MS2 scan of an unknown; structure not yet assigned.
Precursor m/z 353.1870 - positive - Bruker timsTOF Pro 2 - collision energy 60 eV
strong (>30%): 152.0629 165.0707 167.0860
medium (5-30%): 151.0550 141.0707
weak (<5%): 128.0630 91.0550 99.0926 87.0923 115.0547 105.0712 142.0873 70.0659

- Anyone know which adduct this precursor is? [M+H]+
- Which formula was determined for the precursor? C21H25N2O3+
- Give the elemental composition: C21H24N2O3
- Compute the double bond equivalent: 11
- Substructures: amide; methoxy; benzene ring; piperazine
- Suggested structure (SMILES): c1ccc(C(C(=O)N2CCN(C(=O)COC)CC2)c2ccccc2)cc1
